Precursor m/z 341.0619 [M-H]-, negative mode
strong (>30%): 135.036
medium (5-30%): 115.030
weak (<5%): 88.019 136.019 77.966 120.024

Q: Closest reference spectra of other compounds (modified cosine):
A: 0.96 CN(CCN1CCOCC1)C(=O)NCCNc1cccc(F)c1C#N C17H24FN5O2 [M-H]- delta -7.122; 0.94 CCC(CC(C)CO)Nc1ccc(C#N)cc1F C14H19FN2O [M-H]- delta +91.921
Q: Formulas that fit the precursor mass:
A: C14H15FN2O5S (+1.8 ppm), C13H18Cl2F2N2O2 (-6.3 ppm), C12H14F4N2O3S (+8.9 ppm); 113 CHNOPSFCl formulas within 10 ppm
Q: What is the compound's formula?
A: C14H15FN2O5S
Q: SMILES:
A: N#Cc1ccc(S(=O)(=O)NCC2(C(=O)O)CCOCC2)cc1F
Q: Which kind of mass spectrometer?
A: Bruker timsTOF Pro 2
Q: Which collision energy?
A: 60 eV
Q: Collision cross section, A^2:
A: 172.2
